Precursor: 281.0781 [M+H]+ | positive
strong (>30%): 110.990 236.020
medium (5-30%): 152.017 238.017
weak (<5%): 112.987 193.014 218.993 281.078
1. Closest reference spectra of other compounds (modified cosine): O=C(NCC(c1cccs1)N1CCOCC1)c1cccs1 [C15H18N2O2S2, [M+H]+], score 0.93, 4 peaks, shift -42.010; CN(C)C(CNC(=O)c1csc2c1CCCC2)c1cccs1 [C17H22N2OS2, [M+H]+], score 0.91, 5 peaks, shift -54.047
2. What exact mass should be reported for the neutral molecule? 280.0704
3. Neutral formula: C13H16N2OS2
4. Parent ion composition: C13H17N2OS2+
5. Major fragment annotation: 236.020 C11H10NOS2+, 152.017 C7H6NOS+, 110.990 C5H3OS+
6. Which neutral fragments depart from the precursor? C2H7N (dimethylamine or ethylamine) to 236.020
7. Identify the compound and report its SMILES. C(NC(=O)c1cccs1)C(c1cccs1)N(C)C
8. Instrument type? Bruker timsTOF Pro 2
9. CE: 20 eV
10. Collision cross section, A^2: 161.0
